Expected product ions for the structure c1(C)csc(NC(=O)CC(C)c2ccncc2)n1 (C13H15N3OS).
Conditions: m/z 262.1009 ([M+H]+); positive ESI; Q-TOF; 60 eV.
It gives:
73.0120 5
77.0400 10 C6H5+
78.0350 3 C5H4N+
79.0429 28 C5H5N+
80.0511 17 C5H6N+
88.0229 9
91.0555 9 C7H7+
92.0506 11 C6H6N+
93.0583 13 C6H7N+
93.0710 4
94.0658 3 C6H8N+
103.0551 4 C8H7+
104.0505 57 C7H6N+
105.0583 56 C7H7N+
106.0658 24 C7H8N+
115.0335 32 C4H7N2S+
118.0662 30 C8H8N+
120.0817 100 C8H10N+
133.0534 4 C8H7NO+
148.0767 3 C9H10NO+
